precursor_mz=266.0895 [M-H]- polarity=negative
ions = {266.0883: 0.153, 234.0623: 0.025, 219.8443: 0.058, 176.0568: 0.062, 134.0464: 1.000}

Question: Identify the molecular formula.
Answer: C10H13N5O4
Question: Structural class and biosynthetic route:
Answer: Carbohydrates; Nucleosides
Question: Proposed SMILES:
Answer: Nc1ncnc2c1ncn2C1OC(CO)C(O)C1O
Question: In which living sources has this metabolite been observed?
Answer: Crocus sativus, Ophiocordyceps sinensis, Panax ginseng, Isatis tinctoria and 56 more
Question: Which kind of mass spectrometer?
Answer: Orbitrap ID-X
Question: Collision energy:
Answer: 20% (normalized)
